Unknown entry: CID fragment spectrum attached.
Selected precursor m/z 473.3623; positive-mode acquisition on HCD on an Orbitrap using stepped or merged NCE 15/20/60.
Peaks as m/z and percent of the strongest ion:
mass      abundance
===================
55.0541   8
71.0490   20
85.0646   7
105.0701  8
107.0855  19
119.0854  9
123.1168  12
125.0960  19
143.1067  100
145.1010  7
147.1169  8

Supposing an [M+H-H2O]+ ion, M works out to 473.3623 + 17.0033 = 490.3656 Da.
Within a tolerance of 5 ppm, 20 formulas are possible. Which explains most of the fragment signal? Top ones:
C30H50O5 -0.5 ppm, 100%
C28H49F3O3 +4.5 ppm, 97%
C26H46N6O3 +5.0 ppm, 100%
Rather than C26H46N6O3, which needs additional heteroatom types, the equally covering C30H50O5 is selected (-0.5 ppm, RDBE 6).
Reading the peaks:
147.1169 C11H15+, loss of C19H34O4
143.1067 C8H15O2+, loss of C22H34O2
125.0960 C8H13O+, loss of C22H36O3
123.1168 C9H15+, loss of C21H34O4
119.0854 C9H11+, loss of C21H38O4
107.0855 C8H11+, loss of C22H38O4
105.0701 C8H9+, loss of C22H40O4
71.0490 C4H7O+, loss of C26H42O3
55.0541 C4H7+, loss of C26H42O4
Portions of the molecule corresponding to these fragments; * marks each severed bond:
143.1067 *C1(C)CCC(C(C)(C)O)O1
125.0960 *C1(C)CCC(C(*)(C)C)O1
Biosynthetic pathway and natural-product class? Terpenoids; Triterpenoids; Cycloartane triterpenoids
Which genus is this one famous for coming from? Astragalus
What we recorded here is Cycloastragenol, with formula C30H50O5 and SMILES CC(C)(O)C1CCC(C)(C2C(O)CC3(C)C4CC(O)C5C(C)(C)C(O)CCC56CC46CCC23C)O1.
